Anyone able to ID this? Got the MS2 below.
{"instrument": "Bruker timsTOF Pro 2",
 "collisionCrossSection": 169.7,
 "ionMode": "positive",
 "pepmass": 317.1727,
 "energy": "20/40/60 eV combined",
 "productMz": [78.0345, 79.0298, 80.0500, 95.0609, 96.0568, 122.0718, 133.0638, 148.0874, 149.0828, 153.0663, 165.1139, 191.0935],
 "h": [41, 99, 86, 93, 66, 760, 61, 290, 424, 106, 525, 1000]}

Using [M+H]+, the arithmetic 317.1727 - 1.0073 gives 316.1654 Da for M.
Formula: C15H20N6O2, +2.1 ppm, RDBE 9 (one of 32 candidates at 10 ppm).
Here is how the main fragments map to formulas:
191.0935 C9H11N4O+, loss of C6H10N2O
165.1139 C8H13N4+, loss of C7H8N2O2
153.0663 C7H9N2O2+, loss of C8H12N4
149.0828 C7H9N4+, loss of C8H12N2O2
148.0874 C8H10N3+, loss of C7H11N3O2
122.0718 C6H8N3+, loss of C9H13N3O2
95.0609 C5H7N2+, loss of C10H14N4O2
80.0500 C5H6N+, loss of C10H15N5O2
79.0298 C4H3N2+, loss of C11H18N4O2
The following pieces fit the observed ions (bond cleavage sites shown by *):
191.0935 *C(=O)N1CCN(c2ncccn2)CC1
165.1139 *N1CCN(c2ncccn2)CC1
153.0663 *C(=O)Nc1c(CC)noc1C
148.0874 *CCN(CC*)c1ncccn1
Answer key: N-(3-ethyl-5-methyl-1,2-oxazol-4-yl)-4-(pyrimidin-2-yl)piperazine-1-carboxamide (C15H20N6O2); SMILES CCc1noc(C)c1NC(=O)N1CCN(c2ncccn2)CC1
